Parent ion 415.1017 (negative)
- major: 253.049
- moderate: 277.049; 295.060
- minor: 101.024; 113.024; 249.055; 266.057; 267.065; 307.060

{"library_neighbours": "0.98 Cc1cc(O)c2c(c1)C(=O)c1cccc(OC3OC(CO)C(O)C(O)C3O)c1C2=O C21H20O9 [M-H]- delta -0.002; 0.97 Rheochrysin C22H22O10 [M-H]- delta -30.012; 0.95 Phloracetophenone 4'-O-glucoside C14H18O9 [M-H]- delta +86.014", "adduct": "[M-H]-", "neutral_mass": "416.1107", "candidate_formulas": "C10H24F3N4O6PS (-4.0 ppm), C21H20O9 (-4.2 ppm), C19H23Cl2FN2O3 (+4.8 ppm); 122 CHNOPSFCl formulas within 5 ppm", "formula": "C21H20O9", "fragments": "295.060 C17H11O5-, 277.049 C17H9O4-, 267.065 C16H11O4-, 253.049 C15H9O4-", "diagnostic_ions": "113.024 = hexuronic-acid or hexose ring fragment", "class": "Anthracenes / Anthraquinones", "smiles": "Cc1cc(OC2OC(CO)C(O)C(O)C2O)c2c(c1)C(=O)c1cccc(O)c1C2=O", "name": "Chrysophanein", "instrument": "Orbitrap ID-X", "collision_energy": "NCE 15"}
